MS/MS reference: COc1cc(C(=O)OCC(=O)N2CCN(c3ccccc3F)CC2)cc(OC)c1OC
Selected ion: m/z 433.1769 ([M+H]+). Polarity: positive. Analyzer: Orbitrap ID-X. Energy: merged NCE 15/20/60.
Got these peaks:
- 195.065 (100) [C10H11O4+]
- 152.047 (12) [C8H8O3+]
- 139.075 (8) [C8H11O2+]
- 167.070 (6) [C9H11O3+]
- 124.052 (5) [C7H8O2+]
- 79.054 (4) [C6H7+]
- 253.071 (4) [C12H13O6+]
- 109.065 (3) [C7H9O+]
- 433.177 (3) [C22H26FN2O6+]
- 122.036 (2) [C7H6O2+]
- 185.081 (2) [C9H13O4+]
- 81.070 (2)
